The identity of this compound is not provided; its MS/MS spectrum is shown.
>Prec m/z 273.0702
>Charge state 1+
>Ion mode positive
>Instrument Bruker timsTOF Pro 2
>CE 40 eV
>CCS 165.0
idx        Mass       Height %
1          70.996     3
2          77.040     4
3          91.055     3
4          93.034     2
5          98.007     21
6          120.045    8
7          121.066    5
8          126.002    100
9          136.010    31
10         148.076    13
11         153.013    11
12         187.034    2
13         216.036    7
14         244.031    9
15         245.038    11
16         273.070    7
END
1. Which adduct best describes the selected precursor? [M+H]+
2. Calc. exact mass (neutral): 272.0619
3. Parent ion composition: C14H13N2O2S+
4. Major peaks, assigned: 245.038 C12H9N2O2S+, 153.013 C6H5N2OS+, 136.010 C6H4N2S+
5. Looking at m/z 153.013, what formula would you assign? C6H5N2OS+
6. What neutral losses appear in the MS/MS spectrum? C2H4 (ethylene) to 245.038
7. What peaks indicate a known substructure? 77.040 = phenyl
8. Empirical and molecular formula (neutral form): C14H12N2O2S
9. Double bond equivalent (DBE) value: 10
10. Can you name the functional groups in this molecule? benzene ring; thiophene; pyrimidine
11. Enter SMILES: c1cc2ncnc(Oc3ccc(OCC)cc3)c2s1
